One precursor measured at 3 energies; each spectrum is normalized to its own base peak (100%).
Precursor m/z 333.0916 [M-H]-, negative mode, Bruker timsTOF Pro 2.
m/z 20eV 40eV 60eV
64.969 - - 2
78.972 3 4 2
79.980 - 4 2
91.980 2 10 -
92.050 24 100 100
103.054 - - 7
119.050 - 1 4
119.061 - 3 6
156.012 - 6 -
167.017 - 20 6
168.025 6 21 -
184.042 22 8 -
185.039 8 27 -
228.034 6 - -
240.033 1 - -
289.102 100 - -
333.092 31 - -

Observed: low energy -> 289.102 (C15H17N2O2S-) base peak; high energy -> 92.050 (C6H6N-) base peak.
FRAGMENTS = 289.102 C15H17N2O2S-, 168.025 C8H8O2S-, 167.017 C8H7O2S-, 92.050 C6H6N-
FORMULA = C16H18N2O4S
SMILES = CCc1ccc(S(=O)(=O)NCCc2ccccn2)cc1C(=O)O
